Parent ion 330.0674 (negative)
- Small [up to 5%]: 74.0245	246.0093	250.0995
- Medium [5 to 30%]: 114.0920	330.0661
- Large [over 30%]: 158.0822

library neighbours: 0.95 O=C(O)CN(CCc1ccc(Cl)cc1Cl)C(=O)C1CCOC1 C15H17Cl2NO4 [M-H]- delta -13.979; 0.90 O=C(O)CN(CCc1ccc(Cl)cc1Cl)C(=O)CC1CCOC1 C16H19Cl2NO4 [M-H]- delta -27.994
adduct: [M-H]-
neutral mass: 331.0742
candidate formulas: C15H19Cl2NO3 (+1.4 ppm), C9H13F4N5O2S (+6.2 ppm), C13H18Cl2F3NO (+8.8 ppm); 78 CHNOPSFCl formulas within 10 ppm
formula: C15H19Cl2NO3
fragments: 246.0093 C10H10Cl2NO2-, 158.0822 C7H12NO3-, 114.0920 C6H12NO-, 74.0245 C2H4NO2-
groups: carboxylic acid; amide; benzene ring; aryl chloride
smiles: CCC(C)C(=O)N(CCc1ccc(Cl)cc1Cl)CC(=O)O
instrument: Bruker timsTOF Pro 2
collision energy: 20 eV
ccs: 175.4
